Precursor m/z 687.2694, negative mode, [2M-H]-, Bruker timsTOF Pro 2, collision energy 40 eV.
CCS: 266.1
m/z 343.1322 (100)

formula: C19H16N6O
